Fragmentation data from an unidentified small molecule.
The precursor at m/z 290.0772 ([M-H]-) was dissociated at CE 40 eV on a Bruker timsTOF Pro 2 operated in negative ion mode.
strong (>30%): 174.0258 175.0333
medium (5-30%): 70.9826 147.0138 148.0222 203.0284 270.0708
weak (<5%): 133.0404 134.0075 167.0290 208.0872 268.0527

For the [M-H]- case the neutral comes to 290.0772 + 1.0073 = 291.0845 Da.
Accurate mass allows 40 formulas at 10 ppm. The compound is C14H14FN3OS (+1.1 ppm, 9 rings plus double bonds).
MS2 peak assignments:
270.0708 C14H12N3OS-, loss of hydrogen fluoride (FH)
203.0284 C10H7N2OS-, loss of C4H6FN
175.0333 C9H7N2S-, loss of C5H6FNO
174.0258 C9H6N2S-, loss of C5H7FNO
167.0290 C7H7N2OS-, loss of C7H6FN
Annotated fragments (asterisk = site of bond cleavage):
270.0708 *C1CNC(C(=O)Nc2cnc(-c3ccccc3)s2)C1
203.0284 *C(=O)Nc1cnc(-c2ccccc2)s1
175.0333 *Nc1cnc(-c2ccccc2)s1
174.0258 *Nc1cnc(-c2ccccc2)s1
Output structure O=C(Nc1cnc(-c2ccccc2)s1)C1CC(F)CN1, formula C14H14FN3OS.
